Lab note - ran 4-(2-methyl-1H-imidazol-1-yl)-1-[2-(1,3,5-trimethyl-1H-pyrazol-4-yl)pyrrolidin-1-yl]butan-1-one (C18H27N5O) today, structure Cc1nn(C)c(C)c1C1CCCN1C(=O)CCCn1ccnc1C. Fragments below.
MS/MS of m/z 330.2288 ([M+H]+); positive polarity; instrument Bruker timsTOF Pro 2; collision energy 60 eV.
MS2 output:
106.065; 12
107.073; 29
108.080; 9
109.077; 17
111.092; 9
122.097; 23
123.092; 52
133.076; 32
147.092; 74
148.099; 49
161.108; 10
163.123; 100
Collision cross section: 169.1
